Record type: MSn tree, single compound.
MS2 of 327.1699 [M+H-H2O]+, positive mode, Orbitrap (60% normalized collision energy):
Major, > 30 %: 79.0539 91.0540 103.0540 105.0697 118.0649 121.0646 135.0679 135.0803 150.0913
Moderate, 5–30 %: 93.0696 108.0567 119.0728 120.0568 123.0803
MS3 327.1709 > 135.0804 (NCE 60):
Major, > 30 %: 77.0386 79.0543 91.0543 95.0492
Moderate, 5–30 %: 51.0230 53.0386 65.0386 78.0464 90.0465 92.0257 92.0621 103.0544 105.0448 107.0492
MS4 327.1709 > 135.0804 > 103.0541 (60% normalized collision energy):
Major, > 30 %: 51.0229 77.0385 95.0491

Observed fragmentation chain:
C19H23N2O3+ -(C10H12N2O2)-> C9H11O+ -(CH4O)-> C8H7+
FORMULA	C19H24N2O4
SMILES	COc1cccc(C(O)CNC(=O)NC(C)c2cccc(OC)c2)c1
